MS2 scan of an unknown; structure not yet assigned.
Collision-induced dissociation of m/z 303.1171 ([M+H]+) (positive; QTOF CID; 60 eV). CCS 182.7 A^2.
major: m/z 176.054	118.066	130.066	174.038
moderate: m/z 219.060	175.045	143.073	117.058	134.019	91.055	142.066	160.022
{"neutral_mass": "302.1089", "precursor_ion": "C16H19N2O2S+", "fragments": "219.060 C11H11N2OS+; 176.054 C10H10NS+; 175.045 C10H9NS+; 174.038 C10H8NS+; 160.022 C9H6NS+", "formula": "C16H18N2O2S", "groups": "amide; alcohol; pyridine; thiophene", "smiles": "Cc1cnccc1-c1ccc(C(=O)NC2CCCC2O)s1", "name": "rac-N-[(1R,2R)-2-hydroxycyclopentyl]-5-(3-methylpyridin-4-yl)thiophene-2-carboxamide"}
